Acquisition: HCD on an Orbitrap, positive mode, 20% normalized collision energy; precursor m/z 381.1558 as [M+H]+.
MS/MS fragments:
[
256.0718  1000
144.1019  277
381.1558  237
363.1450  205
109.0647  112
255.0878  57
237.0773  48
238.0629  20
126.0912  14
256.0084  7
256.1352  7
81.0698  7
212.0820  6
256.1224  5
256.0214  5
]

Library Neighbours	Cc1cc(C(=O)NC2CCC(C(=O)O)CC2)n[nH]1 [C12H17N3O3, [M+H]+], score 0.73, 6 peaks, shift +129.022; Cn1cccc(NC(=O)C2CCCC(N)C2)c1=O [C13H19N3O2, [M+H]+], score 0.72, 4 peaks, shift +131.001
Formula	C20H20N4O4
Fragments	363.1450 C20H19N4O3+; 255.0878 C13H11N4O2+; 237.0773 C13H9N4O+; 144.1019 C7H14NO2+; 109.0647 C7H9O+
Rdbe	13
Smiles	O=C(NC1CCCCC1C(=O)O)c1c[nH]n2c(=O)cc(-c3ccccc3)nc12
